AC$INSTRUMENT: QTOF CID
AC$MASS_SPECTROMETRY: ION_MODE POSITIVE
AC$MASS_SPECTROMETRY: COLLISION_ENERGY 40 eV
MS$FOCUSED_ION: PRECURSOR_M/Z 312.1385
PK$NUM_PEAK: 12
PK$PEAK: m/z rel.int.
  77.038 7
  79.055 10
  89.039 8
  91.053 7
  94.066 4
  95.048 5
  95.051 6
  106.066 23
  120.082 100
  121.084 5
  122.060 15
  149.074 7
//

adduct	[M+H]+
formula	C14H21N3O3S
smiles	CNS(=O)(=O)c1ccc(CNC(=O)NCC2CCC2)cc1
